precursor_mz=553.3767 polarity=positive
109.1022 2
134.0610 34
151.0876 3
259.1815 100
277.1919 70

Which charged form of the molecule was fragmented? [2M+H]+
Neutral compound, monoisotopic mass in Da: 276.1838
Identify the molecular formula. C16H24N2O2
Which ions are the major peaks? 277.1919 C16H25N2O2+, 259.1815 C16H23N2O+, 134.0610 C8H8NO+
Moieties: amide, alcohol, secondary amine, benzene ring
Resolved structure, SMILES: c1ccc(CNCC2(O)CCCCCC2)cc1C(N)=O
MS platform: Bruker timsTOF Pro 2
Collision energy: 20/40/60 eV combined
Collision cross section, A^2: 233.4
